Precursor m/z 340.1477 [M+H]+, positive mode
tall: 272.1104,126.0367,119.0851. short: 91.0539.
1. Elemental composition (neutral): C19H21N3OS
2. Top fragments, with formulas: 272.1104 C16H18NOS+, 126.0367 C6H8NS+, 119.0851 C9H11+, 91.0539 C7H7+
3. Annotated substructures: amide; benzene ring; thiophene; pyrazole
4. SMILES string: CCC(C(=O)NCC(c1ccsc1)n1cccn1)c1ccccc1
5. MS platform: Orbitrap ID-X
6. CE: 20% (normalized)
